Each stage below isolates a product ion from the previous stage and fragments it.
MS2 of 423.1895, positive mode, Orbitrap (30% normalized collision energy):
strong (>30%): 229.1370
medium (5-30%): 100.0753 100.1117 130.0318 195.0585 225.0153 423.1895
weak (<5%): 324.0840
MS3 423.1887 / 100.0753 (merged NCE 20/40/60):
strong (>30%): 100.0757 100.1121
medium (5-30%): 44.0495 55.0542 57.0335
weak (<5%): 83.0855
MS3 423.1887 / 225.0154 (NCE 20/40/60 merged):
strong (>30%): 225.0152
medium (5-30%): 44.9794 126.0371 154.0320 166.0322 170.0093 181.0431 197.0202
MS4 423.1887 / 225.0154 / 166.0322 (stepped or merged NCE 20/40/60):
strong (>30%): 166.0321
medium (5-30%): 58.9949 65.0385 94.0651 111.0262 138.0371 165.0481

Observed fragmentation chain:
C20H31N4O2S2+, minus C15H21N3OS2 gives C5H10NO+
C20H31N4O2S2+, minus C11H22N2O gives C9H9N2OS2+, minus CHNS gives C8H8NOS+
1. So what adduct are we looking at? [M+H]+
2. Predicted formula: C20H30N4O2S2
3. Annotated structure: Cc1sc2nc(CSC(C)C(=O)NCCN3CCCC(C)C3)[nH]c(=O)c2c1C
